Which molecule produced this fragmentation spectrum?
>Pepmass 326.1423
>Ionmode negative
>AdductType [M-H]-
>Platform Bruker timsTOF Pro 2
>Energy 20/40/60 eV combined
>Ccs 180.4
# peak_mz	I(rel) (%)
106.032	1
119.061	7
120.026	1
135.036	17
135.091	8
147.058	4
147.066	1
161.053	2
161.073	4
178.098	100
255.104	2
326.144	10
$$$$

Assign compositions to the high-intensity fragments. 178.098 C9H12N3O-; 161.073 C9H9N2O-; 147.058 C8H7N2O-; 135.036 C7H4FN2-; 119.061 C7H7N2-. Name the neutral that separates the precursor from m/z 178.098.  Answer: C8H5FN2. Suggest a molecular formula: C17H18FN5O. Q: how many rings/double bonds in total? 11. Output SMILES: Cc1c(C2CN(c3ccc(F)cc3C#N)CC2C(N)=O)cnn1C.
